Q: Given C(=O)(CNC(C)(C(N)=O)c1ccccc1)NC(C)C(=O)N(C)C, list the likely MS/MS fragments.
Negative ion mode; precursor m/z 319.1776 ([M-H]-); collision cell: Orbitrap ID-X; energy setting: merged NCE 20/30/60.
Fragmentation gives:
BEGIN PEAKS
• 41.998 → 49
• 110.024 → 5
• 112.040 → 15
• 130.066 → 7
• 148.076 → 100
• 170.093 → 12
• 203.118 → 2
• 231.113 → 9
• 276.172 → 35
• 319.178 → 8
END PEAKS
